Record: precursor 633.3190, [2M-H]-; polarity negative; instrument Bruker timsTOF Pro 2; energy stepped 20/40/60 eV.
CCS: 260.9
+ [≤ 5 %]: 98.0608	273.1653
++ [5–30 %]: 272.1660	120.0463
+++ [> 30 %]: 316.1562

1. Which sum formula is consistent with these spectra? C18H23NO4
2. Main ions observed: 316.1562 C18H22NO4-; 272.1660 C17H22NO2-; 120.0463 C7H6NO-
3. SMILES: O=C(O)c1cccc(C(=O)N2CCC(OC3CCCC3)CC2)c1
